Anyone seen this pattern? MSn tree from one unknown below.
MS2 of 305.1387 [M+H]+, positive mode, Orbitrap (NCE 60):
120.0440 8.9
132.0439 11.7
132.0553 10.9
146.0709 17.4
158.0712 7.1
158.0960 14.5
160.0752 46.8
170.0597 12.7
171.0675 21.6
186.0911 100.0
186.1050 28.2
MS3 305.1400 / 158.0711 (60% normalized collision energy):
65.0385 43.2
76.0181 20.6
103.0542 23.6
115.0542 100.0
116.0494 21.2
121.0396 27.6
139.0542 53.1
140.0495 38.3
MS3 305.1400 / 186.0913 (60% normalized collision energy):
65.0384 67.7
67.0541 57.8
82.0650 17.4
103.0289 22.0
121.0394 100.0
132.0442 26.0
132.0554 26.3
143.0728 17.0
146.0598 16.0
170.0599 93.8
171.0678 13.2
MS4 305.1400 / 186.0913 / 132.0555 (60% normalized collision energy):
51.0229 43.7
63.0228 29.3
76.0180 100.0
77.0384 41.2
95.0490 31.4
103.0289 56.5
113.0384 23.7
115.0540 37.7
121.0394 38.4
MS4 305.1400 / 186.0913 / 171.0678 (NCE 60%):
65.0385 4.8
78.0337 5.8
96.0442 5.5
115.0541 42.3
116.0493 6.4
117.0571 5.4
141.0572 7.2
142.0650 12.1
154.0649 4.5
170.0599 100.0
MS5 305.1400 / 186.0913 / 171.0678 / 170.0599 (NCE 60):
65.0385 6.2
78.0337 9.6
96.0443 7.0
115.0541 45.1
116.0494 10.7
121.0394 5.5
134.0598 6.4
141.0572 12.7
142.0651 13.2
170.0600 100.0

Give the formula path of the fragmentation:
C18H17N4O+, minus C9H9NO gives C9H8N3+
C18H17N4O+, minus C6H5N3 gives C12H12NO+, minus CH3 gives C11H9NO+, minus H gives C11H8NO+
Question: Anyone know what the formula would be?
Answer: C18H16N4O
Question: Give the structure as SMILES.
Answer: C(#N)c1ccc(N2CCCC(c3nc4ccccc4o3)C2)nc1
